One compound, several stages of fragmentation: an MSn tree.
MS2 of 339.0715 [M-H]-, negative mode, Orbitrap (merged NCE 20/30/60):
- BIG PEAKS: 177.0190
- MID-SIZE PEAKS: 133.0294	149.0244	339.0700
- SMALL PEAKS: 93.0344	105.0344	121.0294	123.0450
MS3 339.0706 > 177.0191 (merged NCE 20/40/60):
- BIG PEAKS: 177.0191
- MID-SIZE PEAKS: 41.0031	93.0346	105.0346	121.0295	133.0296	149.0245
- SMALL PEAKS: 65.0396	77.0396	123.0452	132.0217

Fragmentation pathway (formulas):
C15H15O9- -(C6H10O5)-> C9H5O4-
Question: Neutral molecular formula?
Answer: C15H16O9
Question: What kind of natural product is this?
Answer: Shikimates and Phenylpropanoids > Coumarins > Simple coumarins
Question: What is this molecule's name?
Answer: Daphnetin-8-glucoside
Question: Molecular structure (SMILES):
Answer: O=c1ccc2ccc(O)c(OC3OC(CO)C(O)C(O)C3O)c2o1
